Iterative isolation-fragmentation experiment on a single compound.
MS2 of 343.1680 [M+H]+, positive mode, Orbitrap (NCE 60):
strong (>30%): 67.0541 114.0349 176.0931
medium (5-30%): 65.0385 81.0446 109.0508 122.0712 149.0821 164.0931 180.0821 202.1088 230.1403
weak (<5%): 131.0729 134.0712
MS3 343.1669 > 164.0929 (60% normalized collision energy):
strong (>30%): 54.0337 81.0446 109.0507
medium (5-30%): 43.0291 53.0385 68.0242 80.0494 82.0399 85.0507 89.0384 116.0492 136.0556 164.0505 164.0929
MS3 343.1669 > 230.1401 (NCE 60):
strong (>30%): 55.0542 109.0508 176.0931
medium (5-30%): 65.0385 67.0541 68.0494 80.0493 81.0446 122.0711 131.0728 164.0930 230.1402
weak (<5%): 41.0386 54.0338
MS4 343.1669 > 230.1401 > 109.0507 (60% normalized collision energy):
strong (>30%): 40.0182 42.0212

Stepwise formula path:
C17H20FN6O+ -(C10H10FNO)-> C7H10N5+
C17H20FN6O+ -(C5H4FNO)-> C12H16N5+
FORMULA: C17H19FN6O
SMILES: Fc1ccc(OCC2CCN(c3c(C)c(C)nc4ncnn34)C2)nc1
